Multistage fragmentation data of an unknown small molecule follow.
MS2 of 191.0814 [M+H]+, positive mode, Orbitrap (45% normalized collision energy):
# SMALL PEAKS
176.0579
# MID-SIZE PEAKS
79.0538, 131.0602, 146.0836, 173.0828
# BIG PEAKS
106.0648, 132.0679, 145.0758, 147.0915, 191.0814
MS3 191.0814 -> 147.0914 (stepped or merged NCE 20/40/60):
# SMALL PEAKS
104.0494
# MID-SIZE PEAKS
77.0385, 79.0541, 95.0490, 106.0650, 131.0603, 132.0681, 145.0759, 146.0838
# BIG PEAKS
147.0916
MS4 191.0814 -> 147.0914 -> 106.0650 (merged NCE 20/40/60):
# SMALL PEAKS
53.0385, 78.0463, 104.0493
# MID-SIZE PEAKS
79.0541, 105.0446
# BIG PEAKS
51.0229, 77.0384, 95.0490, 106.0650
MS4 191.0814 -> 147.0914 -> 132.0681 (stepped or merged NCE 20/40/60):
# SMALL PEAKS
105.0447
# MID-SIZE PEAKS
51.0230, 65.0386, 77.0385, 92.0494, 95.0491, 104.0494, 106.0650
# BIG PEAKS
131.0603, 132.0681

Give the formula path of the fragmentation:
C10H11N2O2+ -(CO2)-> C9H11N2+ -(C2H3N)-> C7H8N+
C10H11N2O2+ -(CO2)-> C9H11N2+ -(CH3)-> C8H8N2+
1. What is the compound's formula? C10H10N2O2
2. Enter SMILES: Cc1nc2cc(C(=O)O)ccc2n1C
